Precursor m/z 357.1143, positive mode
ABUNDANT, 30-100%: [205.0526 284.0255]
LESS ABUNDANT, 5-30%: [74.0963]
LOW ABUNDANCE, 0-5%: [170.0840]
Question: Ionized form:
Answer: [M+H]+
Question: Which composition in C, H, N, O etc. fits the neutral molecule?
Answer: C15H21ClN4O2S
Question: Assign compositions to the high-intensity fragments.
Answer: 284.0255 C11H11ClN3O2S+; 205.0526 C11H10ClN2+; 170.0840 C11H10N2+; 74.0963 C4H12N+
Question: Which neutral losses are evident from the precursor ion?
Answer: C4H11N (diethylamine) to 284.0255
Question: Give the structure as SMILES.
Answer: CCN(CC)S(=O)(=O)NC(c1ccc(Cl)cc1)c1nccn1C
Question: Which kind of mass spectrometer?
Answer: Orbitrap ID-X
Question: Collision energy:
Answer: NCE 20
